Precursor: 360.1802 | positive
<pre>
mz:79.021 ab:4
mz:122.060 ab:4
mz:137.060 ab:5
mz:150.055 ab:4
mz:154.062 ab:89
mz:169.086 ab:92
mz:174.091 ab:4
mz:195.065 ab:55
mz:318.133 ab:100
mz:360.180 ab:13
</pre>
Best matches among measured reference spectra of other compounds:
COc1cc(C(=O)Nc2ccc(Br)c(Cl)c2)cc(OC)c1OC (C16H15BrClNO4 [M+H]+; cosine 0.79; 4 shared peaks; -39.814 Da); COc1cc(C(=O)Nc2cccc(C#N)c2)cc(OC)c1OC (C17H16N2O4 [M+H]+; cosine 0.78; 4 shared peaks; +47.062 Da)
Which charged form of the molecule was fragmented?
[M+H]+
Formulas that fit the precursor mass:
C20H25NO5 (-1.0 ppm), C13H28ClF2N5S (+2.0 ppm), C15H25F4NO4 (+2.7 ppm), C15H28F3NO3S (-3.6 ppm), C9H27ClN9O2P (+4.3 ppm); 26 CHNOPSFCl formulas within 5 ppm
From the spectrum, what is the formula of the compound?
C20H25NO5
Which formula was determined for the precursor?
C20H26NO5+
Assigned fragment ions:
318.133 C17H20NO5+; 169.086 C9H13O3+; 154.062 C8H10O3+
Which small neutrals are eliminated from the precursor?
C3H6 (propene) to 318.133
Functional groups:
amide, phenol, methoxy, benzene ring
Substance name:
N-(4-Hydroxy-2-isopropyl-5-methylphenyl)-3,4,5-trimethoxybenzamide
SMILES:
COc1cc(C(=O)Nc2cc(C)c(O)cc2C(C)C)cc(OC)c1OC
Which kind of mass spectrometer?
Orbitrap ID-X
Energy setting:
NCE 30
